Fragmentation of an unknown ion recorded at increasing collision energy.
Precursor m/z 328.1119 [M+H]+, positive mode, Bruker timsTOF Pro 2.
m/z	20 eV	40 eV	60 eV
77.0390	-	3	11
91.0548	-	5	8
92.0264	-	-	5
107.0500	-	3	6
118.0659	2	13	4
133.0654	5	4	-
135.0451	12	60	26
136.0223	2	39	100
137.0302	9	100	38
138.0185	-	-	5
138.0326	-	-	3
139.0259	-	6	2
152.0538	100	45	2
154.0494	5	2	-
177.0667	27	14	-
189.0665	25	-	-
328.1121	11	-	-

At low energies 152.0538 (C8H10NS+) dominates the spectrum; 136.0223 (C7H6NS+) does so at high energies.
Formula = C17H17N3O2S
Smiles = c1cc(OC)ccc1-c1nnc(CNc2ccccc2SC)o1
